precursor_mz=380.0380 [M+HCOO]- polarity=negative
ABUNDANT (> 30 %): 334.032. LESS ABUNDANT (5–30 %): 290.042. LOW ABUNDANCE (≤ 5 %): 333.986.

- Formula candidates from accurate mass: C13H15ClFNO4S (+1.1 ppm), C9H5F4N7O3 (+2.4 ppm), C8H10ClF4N5O3 (-3.1 ppm); 49 CHNOPSFCl formulas within 5 ppm
- Identify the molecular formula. C13H15ClFNO4S
- Which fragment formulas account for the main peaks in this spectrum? 334.032 C13H14ClFNO4S-, 290.042 C12H14ClFNO2S-
- Structure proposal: O=C(O)CCC1CCCN1S(=O)(=O)c1cc(F)ccc1Cl
- Which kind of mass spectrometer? Orbitrap ID-X
- Which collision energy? 20% (normalized)
